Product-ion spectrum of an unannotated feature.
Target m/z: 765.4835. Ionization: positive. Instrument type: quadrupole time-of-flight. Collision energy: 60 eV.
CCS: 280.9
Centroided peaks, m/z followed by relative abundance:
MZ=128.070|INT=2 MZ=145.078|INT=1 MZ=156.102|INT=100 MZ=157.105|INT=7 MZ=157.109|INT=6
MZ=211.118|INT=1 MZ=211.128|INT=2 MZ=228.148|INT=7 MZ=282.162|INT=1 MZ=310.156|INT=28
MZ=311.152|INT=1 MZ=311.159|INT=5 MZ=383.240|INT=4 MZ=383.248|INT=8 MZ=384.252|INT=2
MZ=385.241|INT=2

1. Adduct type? [2M+H]+
2. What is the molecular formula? C22H30N4O2
3. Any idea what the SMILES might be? CCN(CC)C(=O)CCC(=O)N1CCCCC1c1nc(-c2ccccc2)c[nH]1
4. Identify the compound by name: N,N-diethyl-4-oxo-4-[2-(4-phenyl-1H-imidazol-2-yl)piperidin-1-yl]butanamide
